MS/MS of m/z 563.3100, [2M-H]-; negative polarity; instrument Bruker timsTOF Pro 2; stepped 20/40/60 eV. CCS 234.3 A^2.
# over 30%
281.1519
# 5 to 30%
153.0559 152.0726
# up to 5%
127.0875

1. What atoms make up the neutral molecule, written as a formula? C14H22N2O4
2. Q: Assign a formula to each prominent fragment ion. 281.1519 C14H21N2O4-; 153.0559 C8H9O3-; 152.0726 C8H10NO2-; 127.0875 C6H11N2O-
3. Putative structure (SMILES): NC(=O)C1CCCN(C(=O)C2CCCC(C(=O)O)C2)C1
